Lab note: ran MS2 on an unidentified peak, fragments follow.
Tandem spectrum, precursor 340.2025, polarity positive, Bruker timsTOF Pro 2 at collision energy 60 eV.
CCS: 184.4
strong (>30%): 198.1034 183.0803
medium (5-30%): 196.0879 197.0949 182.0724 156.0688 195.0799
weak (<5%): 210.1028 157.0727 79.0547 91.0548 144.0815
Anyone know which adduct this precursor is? [M+H]+
Neutral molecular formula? C20H25N3O2
Predicted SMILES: Cc1cc(C)c2ncc(C#N)c(NCC3(CCO)CCOCC3)c2c1
